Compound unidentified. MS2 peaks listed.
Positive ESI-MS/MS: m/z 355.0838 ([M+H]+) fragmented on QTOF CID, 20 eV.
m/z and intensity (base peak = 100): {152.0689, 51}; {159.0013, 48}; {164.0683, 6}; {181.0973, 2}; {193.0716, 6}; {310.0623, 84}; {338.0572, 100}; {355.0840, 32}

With [M+H]+ as the ion type, we get M = 355.0838 - 1.0073 = 354.0765.
127 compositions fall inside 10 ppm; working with C14H15ClF4N2O2 (+2.0 ppm; RDBE 6).
Top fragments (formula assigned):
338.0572 C14H13ClF4NO2+, loss of ammonia (H3N)
310.0623 C13H13ClF4NO+, loss of formamide (or NH3 + CO) (CH3NO)
164.0683 C7H9F3N+, loss of C7H7ClFNO2
152.0689 C6H9F3N+, loss of C8H7ClFNO2
Taken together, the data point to NC1CCC(C(F)(F)F)N(C(=O)COc2ccc(F)cc2Cl)C1 (C14H15ClF4N2O2).
